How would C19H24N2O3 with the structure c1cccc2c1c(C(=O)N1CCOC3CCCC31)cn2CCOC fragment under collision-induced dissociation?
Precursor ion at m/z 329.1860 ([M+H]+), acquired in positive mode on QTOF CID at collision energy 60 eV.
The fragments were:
202.0870	34%
170.0605	13%
158.0602	5%
144.0449	100%
142.0649	4%
130.0657	11%
129.0574	5%
116.0505	35%
115.0546	12%
89.0392	6%
85.0654	4%
Collision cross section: 178.2
